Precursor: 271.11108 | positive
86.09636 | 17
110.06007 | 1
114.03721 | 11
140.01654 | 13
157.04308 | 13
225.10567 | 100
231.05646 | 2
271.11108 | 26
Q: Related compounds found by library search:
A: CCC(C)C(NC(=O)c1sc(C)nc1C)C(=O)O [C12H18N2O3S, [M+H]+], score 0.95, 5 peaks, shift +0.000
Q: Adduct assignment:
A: [M+H]+
Q: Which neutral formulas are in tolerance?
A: C12H18N2O3S (0.0 ppm), C9H16F2N2O5 (+4.0 ppm), C9H19FN2O4S (-4.3 ppm); 13 CHNOPSFCl formulas within 5 ppm
Q: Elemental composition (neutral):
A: C12H18N2O3S
Q: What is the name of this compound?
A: 2-[(2,4-dimethyl-1,3-thiazol-5-yl)formamido]-2,3-dimethylbutanoic acid
Q: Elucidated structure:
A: Cc1nc(C)c(C(=O)NC(C)(C(=O)O)C(C)C)s1
Q: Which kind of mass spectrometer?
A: Orbitrap ID-X
Q: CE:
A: NCE 30%
